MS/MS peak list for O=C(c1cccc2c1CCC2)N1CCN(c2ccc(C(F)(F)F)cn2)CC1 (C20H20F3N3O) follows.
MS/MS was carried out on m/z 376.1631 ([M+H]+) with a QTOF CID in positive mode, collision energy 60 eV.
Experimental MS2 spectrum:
91.055  278, 115.055  788, 117.071  1000, 145.065  364
CCS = 183.3
